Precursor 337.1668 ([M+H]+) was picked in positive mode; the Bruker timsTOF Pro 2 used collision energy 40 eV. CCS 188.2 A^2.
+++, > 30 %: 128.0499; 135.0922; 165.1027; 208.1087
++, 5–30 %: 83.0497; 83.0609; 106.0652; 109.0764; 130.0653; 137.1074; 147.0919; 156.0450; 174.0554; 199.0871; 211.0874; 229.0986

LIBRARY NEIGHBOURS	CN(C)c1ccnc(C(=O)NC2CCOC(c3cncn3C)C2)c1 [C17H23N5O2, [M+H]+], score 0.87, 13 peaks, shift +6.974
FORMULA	C19H20N4O2
FRAGMENTS	208.1087 C10H14N3O2+; 165.1027 C9H13N2O+; 156.0450 C10H6NO+; 135.0922 C8H11N2+; 128.0499 C9H6N+
SMILES	Cn1cncc1C1CC(NC(=O)c2nccc3ccccc23)CCO1
